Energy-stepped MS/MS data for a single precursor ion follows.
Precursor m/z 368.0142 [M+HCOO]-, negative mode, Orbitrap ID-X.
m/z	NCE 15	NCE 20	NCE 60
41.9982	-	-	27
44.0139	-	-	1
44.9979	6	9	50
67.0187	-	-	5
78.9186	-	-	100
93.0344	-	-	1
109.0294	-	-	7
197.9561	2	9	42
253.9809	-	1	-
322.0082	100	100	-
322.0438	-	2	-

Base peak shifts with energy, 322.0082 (C14H13BrNO3-) first, then 78.9186 (Br-) at the top of the ramp.
Annotate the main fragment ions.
322.0082 C14H13BrNO3-; 197.9561 C7H5BrNO-; 78.9186 Br-; 41.9982 CNO-
Chemical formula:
C14H14BrNO3
Connectivity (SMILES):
O=C(NCCC(O)c1ccoc1)c1cccc(Br)c1
